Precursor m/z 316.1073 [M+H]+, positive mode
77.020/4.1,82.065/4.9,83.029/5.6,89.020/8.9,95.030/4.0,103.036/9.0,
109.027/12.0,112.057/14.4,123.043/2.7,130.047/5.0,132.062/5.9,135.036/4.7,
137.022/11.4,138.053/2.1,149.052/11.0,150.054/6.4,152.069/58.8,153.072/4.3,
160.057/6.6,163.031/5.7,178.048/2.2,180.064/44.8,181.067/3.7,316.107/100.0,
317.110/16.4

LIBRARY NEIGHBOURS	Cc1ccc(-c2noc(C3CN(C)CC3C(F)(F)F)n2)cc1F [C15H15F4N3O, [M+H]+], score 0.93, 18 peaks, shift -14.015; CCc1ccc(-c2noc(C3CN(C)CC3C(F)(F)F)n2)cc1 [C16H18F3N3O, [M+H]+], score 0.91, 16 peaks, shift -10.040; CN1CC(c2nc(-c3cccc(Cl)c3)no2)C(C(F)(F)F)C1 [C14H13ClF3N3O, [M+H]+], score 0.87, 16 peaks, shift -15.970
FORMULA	C14H13F4N3O
NAME	3-(2-fluorophenyl)-5-[1-methyl-4-(trifluoromethyl)pyrrolidin-3-yl]-1,2,4-oxadiazole
SMILES	CN1CC(c2nc(-c3ccccc3F)no2)C(C(F)(F)F)C1
INSTRUMENT	Bruker timsTOF Pro 2
COLLISION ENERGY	20/40/60 eV combined
CCS	166.4
